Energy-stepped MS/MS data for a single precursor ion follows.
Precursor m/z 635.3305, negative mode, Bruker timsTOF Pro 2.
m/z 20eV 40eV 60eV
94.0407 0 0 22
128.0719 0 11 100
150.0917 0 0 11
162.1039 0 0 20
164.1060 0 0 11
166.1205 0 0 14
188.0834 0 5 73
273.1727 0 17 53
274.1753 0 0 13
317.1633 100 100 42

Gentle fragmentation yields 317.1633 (C16H21N4O3-) as the main ion, while stronger fragmentation makes 128.0719 (C6H10NO2-) the main ion.
Adduct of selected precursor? [2M-H]-
Peak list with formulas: 317.1633 C16H21N4O3-; 273.1727 C15H21N4O-; 188.0834 C10H10N3O-; 162.1039 C9H12N3-; 150.0917 C9H12NO-; 128.0719 C6H10NO2-; 94.0407 C4H4N3-
Best-fit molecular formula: C16H22N4O3
Give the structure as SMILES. O=C(O)C1CCCCN1C(=O)C1CCN(c2cnccn2)CC1
